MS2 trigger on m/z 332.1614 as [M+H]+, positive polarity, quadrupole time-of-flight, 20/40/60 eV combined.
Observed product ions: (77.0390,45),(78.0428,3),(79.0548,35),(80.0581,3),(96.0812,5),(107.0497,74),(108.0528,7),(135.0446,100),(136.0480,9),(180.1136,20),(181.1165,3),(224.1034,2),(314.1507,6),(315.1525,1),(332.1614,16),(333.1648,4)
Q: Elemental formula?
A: C17H21N3O4
Q: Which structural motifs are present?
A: amide, alcohol, piperidine, furan
Q: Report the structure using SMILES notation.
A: Cc1noc(CC2(O)CCCN(C(=O)c3ccoc3C3CC3)C2)n1
Q: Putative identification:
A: 1-(2-cyclopropylfuran-3-carbonyl)-3-[(3-methyl-1,2,4-oxadiazol-5-yl)methyl]piperidin-3-ol
